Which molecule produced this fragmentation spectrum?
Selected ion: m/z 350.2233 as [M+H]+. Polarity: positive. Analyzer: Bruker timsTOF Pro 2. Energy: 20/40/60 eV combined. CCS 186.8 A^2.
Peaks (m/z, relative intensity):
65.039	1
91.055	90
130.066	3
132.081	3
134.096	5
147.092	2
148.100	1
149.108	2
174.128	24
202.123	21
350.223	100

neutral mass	349.2154
precursor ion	C22H28N3O+
fragments	202.123 C13H16NO+; 174.128 C12H16N+; 134.096 C9H12N+; 91.055 C7H7+
diagnostic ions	91.055 = benzyl/tropylium
formula	C22H27N3O
rdbe	11
groups	amide, tertiary amine, benzene ring, pyridine, piperidine, pyrrolidine
smiles	O=C(C1CCCN(Cc2ccccc2)C1)N1CCCC1c1ccncc1
